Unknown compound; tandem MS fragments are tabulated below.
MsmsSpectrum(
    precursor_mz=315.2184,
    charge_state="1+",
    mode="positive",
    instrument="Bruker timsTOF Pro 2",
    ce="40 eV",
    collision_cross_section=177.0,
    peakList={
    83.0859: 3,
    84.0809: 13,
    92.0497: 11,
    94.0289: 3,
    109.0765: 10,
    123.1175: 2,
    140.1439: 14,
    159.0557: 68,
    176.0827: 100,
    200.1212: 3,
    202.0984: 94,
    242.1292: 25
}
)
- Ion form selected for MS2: [M+H]+
- Neutral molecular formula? C18H26N4O
- Which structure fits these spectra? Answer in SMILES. Cc1ccc2nc(NC3CC(C)(C)NC(C)(C)C3)cc(=O)n2c1
